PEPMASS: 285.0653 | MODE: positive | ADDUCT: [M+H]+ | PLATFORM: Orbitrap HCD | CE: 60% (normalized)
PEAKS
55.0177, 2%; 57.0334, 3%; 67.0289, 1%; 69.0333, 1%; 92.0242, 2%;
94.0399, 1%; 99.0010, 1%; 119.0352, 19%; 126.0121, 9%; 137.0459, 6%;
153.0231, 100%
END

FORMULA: C10H12N4O4S
SMILES: OCC1OC(n2cnc3c(=S)nc[nH]c32)C(O)C1O
